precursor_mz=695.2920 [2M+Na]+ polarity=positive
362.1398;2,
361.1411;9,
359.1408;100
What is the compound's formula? C17H24N2O3S
Which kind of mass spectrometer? Bruker timsTOF Pro 2
Collision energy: 20 eV
CCS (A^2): 249.1
